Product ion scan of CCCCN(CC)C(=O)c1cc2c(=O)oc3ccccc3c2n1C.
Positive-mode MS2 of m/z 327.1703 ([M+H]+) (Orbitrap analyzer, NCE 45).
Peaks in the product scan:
strong (>30%): 57.070 [C4H9+] 226.050 [C13H8NO3+] 327.170 [C19H23N2O3+]
medium (5-30%): 72.044 [C3H6NO+] 157.028 200.070 [C12H10NO2+]
weak (<5%): 41.039 [C3H5+] 44.013 198.055 [C12H8NO2+] 271.108 [C15H15N2O3+] 299.139 [C17H19N2O3+]
